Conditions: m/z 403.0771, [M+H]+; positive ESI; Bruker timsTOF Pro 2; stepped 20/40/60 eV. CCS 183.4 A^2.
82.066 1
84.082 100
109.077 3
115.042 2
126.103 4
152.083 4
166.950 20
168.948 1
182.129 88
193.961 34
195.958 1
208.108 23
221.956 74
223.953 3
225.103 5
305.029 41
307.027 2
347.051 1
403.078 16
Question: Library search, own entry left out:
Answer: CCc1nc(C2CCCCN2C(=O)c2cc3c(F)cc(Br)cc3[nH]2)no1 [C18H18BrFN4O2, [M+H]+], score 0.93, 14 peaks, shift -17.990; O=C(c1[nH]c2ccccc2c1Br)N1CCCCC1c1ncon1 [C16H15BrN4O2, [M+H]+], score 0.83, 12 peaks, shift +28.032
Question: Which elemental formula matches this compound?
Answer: C18H19BrN4O2
Question: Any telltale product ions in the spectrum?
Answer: 84.082 = tetrahydropyridinium (piperidine type)
Question: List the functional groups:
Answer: amide, benzene ring, indole, piperidine, aryl bromide
Question: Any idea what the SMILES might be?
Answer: CCc1nc(C2CCCCN2C(=O)c2[nH]c3ccccc3c2Br)no1
